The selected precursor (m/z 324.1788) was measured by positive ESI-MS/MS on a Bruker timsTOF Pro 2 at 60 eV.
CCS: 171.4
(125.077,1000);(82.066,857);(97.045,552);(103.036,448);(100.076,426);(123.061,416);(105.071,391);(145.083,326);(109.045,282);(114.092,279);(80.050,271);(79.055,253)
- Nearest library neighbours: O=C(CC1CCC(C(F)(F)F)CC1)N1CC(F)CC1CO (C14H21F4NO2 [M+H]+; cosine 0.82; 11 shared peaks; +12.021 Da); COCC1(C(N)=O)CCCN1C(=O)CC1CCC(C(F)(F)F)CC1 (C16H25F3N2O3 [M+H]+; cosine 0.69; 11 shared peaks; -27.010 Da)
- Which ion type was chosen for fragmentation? [M+H]+
- Monoisotopic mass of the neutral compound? 323.1708
- Formula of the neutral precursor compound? C15H24F3NO3
- Precursor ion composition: C15H25F3NO3+
- Candidate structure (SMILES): COC1CC(CO)N(C(=O)CC2CCC(C(F)(F)F)CC2)C1
